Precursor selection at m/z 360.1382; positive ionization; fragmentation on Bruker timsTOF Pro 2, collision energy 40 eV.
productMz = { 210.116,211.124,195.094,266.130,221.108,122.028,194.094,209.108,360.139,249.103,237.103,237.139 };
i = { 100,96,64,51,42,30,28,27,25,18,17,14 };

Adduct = [M+H]+
Formula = C18H21N3O3S
Fragments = 266.130 C16H16N3O+; 249.103 C16H13N2O+; 237.139 C16H17N2+; 237.103 C15H13N2O+; 221.108 C15H13N2+; 211.124 C14H15N2+; 209.108 C14H13N2+; 122.028 C3H8NO2S+
Smiles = CC(NS(C)(=O)=O)C(=O)Nc1ccc(N2CCc3ccccc32)cc1
